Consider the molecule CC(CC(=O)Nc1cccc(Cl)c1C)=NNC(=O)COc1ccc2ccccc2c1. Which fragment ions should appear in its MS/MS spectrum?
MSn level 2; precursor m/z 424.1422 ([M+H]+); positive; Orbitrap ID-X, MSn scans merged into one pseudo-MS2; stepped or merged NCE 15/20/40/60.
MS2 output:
strong (>30%): 99.0551 [C4H7N2O+] 185.0597 [C12H9O2+] 129.0697 [C10H9+] 128.0619 [C10H8+] 157.0647 [C11H9O+]
medium (5-30%): 111.0551 [C5H7N2O+] 155.0602 115.0541 [C9H7+] 145.0647 [C10H9O+] 283.1084 [C16H15N2O3+] 83.0601 [C4H7N2+] 142.0417 [C7H9ClN+]
